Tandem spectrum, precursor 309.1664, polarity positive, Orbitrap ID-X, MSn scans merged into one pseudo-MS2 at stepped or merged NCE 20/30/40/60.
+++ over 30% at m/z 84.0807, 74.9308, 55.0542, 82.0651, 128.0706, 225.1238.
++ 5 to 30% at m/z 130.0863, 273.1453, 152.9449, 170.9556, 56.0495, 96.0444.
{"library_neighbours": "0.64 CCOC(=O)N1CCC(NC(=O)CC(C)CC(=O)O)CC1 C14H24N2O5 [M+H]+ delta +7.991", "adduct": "[M+H]+", "candidate_formulas": "C11H22F2N6S (-1.1 ppm), C8H20F4N6O2 (+2.4 ppm), C12H24N2O7 (+2.5 ppm); 12 CHNOPSFCl formulas within 5 ppm", "formula": "C12H24N2O7", "precursor_ion": "C12H25N2O7+", "neutral_losses": "H4O2 (two waters) to 273.1453", "class": "Organic acids and derivatives > Carboxylic acids and derivatives > Amino acids, peptides, and analogues", "np_class": "Carbohydrates / Aminosugars and aminoglycosides / Aminosugars", "name": "fructosyl-lysine", "smiles": "NC(CCCCNCC(=O)C(O)C(O)C(O)CO)C(=O)O", "reported_from": "Escherichia coli"}
